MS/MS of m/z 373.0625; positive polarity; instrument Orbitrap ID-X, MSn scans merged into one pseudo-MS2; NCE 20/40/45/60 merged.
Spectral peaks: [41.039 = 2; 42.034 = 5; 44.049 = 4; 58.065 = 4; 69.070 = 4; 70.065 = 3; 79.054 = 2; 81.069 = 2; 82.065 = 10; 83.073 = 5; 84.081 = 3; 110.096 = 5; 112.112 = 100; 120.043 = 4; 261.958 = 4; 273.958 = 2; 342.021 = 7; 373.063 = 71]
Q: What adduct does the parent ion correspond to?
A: [M+H]+
Q: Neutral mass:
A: 372.0559
Q: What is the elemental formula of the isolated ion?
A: C12H18IN6+
Q: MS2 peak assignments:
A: 342.021 C11H13IN5+, 112.112 C7H14N+, 82.065 C5H8N+
Q: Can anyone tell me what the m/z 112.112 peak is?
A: C7H14N+
Q: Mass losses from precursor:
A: CH5N (methylamine) to 342.021
Q: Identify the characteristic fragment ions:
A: 84.081 = tetrahydropyridinium (piperidine type)
Q: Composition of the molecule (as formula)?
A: C12H17IN6
Q: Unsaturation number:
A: 7
Q: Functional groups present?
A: tertiary amine; piperidine; pyrazole; pyrimidine
Q: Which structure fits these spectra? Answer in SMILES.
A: c1(I)nn(CC2CCN(C)CC2)c2ncnc(N)c12
